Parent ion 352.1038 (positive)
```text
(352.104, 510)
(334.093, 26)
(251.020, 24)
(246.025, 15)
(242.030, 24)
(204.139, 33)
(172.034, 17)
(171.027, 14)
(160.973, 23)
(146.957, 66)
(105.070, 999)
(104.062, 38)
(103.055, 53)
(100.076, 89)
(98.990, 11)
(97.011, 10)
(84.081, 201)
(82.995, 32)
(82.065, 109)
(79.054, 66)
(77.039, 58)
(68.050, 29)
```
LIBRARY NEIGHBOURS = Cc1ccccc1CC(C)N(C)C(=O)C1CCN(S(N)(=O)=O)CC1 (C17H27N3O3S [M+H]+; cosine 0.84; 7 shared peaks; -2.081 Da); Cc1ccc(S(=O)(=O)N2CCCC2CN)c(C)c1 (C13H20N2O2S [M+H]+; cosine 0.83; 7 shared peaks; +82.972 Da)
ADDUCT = [M+H]+
CANDIDATE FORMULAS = C17H21NO3S2 (+0.7 ppm), C11H14N9O3P (+2.3 ppm), C16H16F2N3O2P (+4.9 ppm); 92 CHNOPSFCl formulas within 10 ppm
FORMULA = C17H21NO3S2
FRAGMENTS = 146.957 C4H3O2S2+, 105.070 C8H9+, 103.055 C8H7+, 100.076 C5H10NO+, 84.081 C5H10N+, 82.065 C5H8N+, 79.054 C6H7+, 77.039 C6H5+
GROUPS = sulfonamide, benzene ring, piperidine, thiophene
SMILES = c1(S(=O)(=O)N2CCC(OCc3ccccc3C)CC2)ccsc1
INSTRUMENT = Bruker timsTOF Pro 2
COLLISION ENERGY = stepped 20/40/60 eV
CCS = 176.6
